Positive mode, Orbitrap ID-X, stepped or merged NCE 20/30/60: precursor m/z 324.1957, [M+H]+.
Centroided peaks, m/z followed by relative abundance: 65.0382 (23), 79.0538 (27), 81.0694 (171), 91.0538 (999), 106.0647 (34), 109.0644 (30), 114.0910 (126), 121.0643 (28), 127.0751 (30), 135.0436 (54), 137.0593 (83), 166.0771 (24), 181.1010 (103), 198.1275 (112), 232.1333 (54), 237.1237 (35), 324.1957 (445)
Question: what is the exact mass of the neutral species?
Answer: 323.1885
Question: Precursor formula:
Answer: C21H26NO2+
Question: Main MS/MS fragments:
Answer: 232.1333 C14H18NO2+, 198.1275 C14H16N+, 181.1010 C14H13+, 137.0593 C8H9O2+, 135.0436 C8H7O2+, 114.0910 C6H12NO+, 91.0538 C7H7+, 81.0694 C6H9+
Question: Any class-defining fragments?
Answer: 91.0538 = benzyl/tropylium
Question: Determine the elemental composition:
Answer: C21H25NO2
Question: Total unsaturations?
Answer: 10
Question: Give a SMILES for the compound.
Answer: O=C(O)C1CCC(N(Cc2ccccc2)Cc2ccccc2)CC1
